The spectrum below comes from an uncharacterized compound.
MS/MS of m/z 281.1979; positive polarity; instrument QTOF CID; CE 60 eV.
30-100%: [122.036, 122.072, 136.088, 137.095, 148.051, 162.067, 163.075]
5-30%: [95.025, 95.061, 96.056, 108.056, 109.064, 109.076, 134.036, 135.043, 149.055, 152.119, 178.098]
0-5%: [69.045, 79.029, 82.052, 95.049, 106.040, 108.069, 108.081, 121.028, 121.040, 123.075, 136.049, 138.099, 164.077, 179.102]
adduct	[M+H]+
formula	C14H24N4O2
smiles	C(=O)(Nc1cnc(C(C)(C)C)nc1)NC(CC)COC
name	1-(2-tert-butylpyrimidin-5-yl)-3-(1-methoxybutan-2-yl)urea
